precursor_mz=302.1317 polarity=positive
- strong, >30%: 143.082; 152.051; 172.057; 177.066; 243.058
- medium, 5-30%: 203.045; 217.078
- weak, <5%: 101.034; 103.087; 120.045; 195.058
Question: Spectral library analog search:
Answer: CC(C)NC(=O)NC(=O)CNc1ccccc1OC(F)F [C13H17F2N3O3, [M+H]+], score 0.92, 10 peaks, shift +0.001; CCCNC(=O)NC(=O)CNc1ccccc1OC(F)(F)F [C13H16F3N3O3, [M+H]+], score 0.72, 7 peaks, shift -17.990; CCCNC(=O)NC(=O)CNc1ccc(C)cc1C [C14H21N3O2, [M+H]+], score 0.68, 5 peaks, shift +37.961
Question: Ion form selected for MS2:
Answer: [M+H]+
Question: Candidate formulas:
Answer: C13H17F2N3O3 (+2.1 ppm), C14H24NO2PS (-7.0 ppm), C12H19N3O6 (-9.8 ppm); 32 CHNOPSFCl formulas within 10 ppm
Question: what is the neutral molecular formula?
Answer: C13H17F2N3O3
Question: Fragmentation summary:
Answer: 177.066 C9H9N2O2+, 172.057 C8H8F2NO+, 143.082 C6H11N2O2+
Question: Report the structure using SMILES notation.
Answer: c1cccc(OC(F)F)c1NCC(=O)NC(=O)NCCC
Question: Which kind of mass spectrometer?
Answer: Bruker timsTOF Pro 2
Question: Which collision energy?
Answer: 20 eV
Question: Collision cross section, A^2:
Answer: 169.1
